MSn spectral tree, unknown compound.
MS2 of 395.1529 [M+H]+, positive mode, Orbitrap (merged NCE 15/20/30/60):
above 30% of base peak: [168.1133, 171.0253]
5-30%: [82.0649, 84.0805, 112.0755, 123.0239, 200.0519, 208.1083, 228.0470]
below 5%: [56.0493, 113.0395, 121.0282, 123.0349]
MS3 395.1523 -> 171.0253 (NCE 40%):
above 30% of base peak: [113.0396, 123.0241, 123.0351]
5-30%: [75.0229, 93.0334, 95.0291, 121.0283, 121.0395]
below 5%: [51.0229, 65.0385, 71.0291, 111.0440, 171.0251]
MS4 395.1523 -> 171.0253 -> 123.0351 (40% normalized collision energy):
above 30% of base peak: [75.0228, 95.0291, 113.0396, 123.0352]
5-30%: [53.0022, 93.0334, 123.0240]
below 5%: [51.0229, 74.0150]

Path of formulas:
C18H21F2N4O4+ -(C10H16N4O2)-> C8H5F2O2+
Neutral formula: C18H20F2N4O4. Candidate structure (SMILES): Cc1noc(C2CCN(C(=O)CNC(=O)c3ccccc3OC(F)F)CC2)n1.
